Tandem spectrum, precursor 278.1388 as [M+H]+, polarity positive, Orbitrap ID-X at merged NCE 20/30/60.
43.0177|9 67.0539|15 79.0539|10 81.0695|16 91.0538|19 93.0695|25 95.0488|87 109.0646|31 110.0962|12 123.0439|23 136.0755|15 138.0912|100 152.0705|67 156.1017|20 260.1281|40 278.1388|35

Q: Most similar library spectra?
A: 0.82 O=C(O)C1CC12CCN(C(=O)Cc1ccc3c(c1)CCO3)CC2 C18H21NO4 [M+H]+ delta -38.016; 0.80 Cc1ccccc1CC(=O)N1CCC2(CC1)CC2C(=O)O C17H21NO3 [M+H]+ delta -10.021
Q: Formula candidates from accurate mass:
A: C15H19NO4 (+0.4 ppm), C8H19N7O2S (-2.1 ppm), C12H20FNO5 (-3.7 ppm), C8H16F5N5 (-3.8 ppm), C9H20N5O3P (+4.1 ppm); 8 CHNOPSFCl formulas within 5 ppm
Q: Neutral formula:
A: C15H19NO4
Q: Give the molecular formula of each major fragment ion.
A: 260.1281 C15H18NO3+; 156.1017 C8H14NO2+; 152.0705 C8H10NO2+; 138.0912 C8H12NO+; 123.0439 C7H7O2+; 109.0646 C7H9O+; 95.0488 C6H7O+; 93.0695 C7H9+
Q: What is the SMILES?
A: Cc1ccc(CC(=O)N2CCC3(CC2)CC3C(=O)O)o1
